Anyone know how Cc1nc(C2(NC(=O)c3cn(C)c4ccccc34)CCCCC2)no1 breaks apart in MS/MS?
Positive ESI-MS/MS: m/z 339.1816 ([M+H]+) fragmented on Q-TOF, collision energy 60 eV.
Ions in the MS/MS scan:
{158.061, 1.00} <C10H8NO+>,{130.066, 0.50} <C9H8N+>,{128.050, 0.05} <C9H6N+>,{103.055, 0.19},{77.039, 0.07} <C6H5+>
